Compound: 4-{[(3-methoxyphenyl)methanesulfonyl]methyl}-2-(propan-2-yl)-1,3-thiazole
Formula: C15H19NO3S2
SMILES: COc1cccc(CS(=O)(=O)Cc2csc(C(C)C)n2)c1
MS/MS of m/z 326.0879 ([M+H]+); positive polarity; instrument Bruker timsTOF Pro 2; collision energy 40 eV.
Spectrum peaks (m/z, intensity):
strong (>30%): 121.0651 [C8H9O+] 140.0536 [C7H10NS+]
medium (5-30%): 91.0548 [C7H7+] 141.0612 [C7H11NS+] 159.0811
weak (<5%): 70.9955 77.0391 [C6H5+] 106.0416 [C7H6O+] 126.0379 [C6H8NS+] 192.0611
